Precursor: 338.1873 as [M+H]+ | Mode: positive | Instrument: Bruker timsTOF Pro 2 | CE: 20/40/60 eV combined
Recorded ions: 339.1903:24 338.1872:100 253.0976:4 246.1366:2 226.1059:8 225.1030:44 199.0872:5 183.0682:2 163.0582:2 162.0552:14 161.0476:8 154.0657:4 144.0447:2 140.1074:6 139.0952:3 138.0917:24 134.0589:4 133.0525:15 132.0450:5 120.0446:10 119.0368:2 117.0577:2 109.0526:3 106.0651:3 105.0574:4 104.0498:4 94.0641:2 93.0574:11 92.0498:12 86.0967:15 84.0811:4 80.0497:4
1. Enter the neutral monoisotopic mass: 337.1790
2. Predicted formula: C20H23N3O2
3. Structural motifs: amide; aniline nitrogen; benzene ring; pyridine; piperidine
4. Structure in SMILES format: O=C(C1CN(Cc2ccccn2)c2ccccc2O1)N1CCCCC1
5. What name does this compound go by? 2-(piperidine-1-carbonyl)-4-[(pyridin-2-yl)methyl]-3,4-dihydro-2H-1,4-benzoxazine
